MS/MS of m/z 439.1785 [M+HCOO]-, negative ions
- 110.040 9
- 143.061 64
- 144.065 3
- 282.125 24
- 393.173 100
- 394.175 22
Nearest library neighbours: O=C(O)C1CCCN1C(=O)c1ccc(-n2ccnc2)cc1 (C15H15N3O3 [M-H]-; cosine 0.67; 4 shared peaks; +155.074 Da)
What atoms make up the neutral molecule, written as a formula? C22H23FN4O2
Fragmentation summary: 393.173 C22H22FN4O2-; 282.125 C16H16N3O2-; 143.061 C9H7N2-; 110.040 C6H5FN-
Observed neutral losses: CH2O2 (formic acid from the adduct) to 393.173
2D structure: O=C(Cc1ccc(F)cn1)NC1CC(Cn2ccnc2-c2ccccc2)CC1O
Record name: rac-2-(5-fluoropyridin-2-yl)-N-[(1R,2R)-2-hydroxy-4-[(2-phenyl-1H-imidazol-1-yl)methyl]cyclopentyl]acetamide
Instrument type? Bruker timsTOF Pro 2
Energy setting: 20/40/60 eV combined
Collision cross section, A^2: 206.3
